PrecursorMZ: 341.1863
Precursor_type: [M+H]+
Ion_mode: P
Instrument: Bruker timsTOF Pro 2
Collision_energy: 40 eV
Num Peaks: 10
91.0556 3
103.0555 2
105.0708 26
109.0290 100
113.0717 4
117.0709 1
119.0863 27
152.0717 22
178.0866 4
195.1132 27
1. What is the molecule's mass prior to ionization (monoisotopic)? 340.1787
2. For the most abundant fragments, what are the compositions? 195.1132 C10H15N2O2+; 152.0717 C8H10NO2+; 119.0863 C9H11+; 109.0290 C6H5O2+; 105.0708 C8H9+
3. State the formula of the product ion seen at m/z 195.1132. C10H15N2O2+
4. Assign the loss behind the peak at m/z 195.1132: C10H10O
5. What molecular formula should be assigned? C20H24N2O3
6. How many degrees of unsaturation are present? 10
7. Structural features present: amide; benzene ring; piperazine; furan
8. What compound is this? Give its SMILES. Cc1ccc(C(=O)N2CCN(C(=O)CCc3ccccc3C)CC2)o1
